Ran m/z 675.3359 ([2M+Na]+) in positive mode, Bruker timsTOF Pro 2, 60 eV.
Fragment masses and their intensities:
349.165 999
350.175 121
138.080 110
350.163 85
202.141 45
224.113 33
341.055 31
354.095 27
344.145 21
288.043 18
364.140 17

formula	C18H22N4O2
